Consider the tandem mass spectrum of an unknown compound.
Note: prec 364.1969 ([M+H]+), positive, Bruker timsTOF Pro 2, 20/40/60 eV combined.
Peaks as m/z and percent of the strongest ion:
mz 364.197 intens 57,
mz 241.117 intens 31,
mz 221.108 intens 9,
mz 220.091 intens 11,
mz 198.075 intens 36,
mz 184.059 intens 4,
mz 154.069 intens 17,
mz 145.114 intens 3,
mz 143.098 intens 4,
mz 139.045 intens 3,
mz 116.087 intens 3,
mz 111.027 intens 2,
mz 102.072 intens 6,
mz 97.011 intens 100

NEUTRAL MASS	363.1893
PRECURSOR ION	C18H27FN5S+
FRAGMENTS	241.117 C12H18FN2S+; 198.075 C10H13FNS+; 97.011 C5H5S+
FORMULA	C18H26FN5S
RDBE	8
GROUPS	tertiary amine; pyrrolidine; thiophene
SMILES	Cc1nnc(CN(C)CC2CC(F)CN2Cc2cccs2)n1C1CC1
